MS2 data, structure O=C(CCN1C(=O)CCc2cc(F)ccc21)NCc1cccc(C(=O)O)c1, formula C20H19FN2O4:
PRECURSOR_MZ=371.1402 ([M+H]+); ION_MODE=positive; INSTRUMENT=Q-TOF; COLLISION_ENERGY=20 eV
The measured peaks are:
m=166.067;h=3(C9H9FNO+) m=178.066;h=31(C10H9FNO+) m=220.077;h=100(C12H11FNO2+) m=353.130;h=16(C20H18FN2O3+) m=371.141;h=12(C20H20FN2O4+).
Collision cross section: 184.6
